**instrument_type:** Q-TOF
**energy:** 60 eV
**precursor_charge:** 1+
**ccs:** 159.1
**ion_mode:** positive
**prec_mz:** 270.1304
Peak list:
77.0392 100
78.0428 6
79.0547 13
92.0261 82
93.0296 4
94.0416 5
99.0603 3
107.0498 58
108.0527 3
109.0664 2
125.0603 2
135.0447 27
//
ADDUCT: [M+H]+
FORMULA: C14H17F2NO2
SMILES: COc1cccc(C(=O)NCC2CCCC2(F)F)c1
